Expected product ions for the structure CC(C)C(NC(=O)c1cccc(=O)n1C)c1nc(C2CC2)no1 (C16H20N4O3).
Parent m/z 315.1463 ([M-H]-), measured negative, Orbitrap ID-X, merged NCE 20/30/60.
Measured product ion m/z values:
{"ions": {"41.9981": 597,"80.0263": 38,"81.0342": 25,"108.0450": 540,"136.0512": 37,"139.0507": 999,"151.0507": 60,"162.0428": 79,"205.0486": 292,"205.0975": 115,"248.1035": 62,"315.1458": 323}}
